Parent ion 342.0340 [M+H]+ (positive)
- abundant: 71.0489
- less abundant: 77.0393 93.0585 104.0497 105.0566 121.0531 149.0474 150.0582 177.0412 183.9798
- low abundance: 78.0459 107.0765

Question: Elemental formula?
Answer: C14H16BrNO4
Question: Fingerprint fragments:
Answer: 77.0393 = phenyl
Question: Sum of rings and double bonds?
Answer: 7
Question: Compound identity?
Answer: 5-bromo-2-methyl-3-[2-(oxolan-2-yl)acetamido]benzoic acid
Question: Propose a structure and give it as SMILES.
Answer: Cc1c(NC(=O)CC2CCCO2)cc(Br)cc1C(=O)O
Question: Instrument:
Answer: Bruker timsTOF Pro 2
Question: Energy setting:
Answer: 60 eV
Question: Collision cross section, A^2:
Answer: 173.7
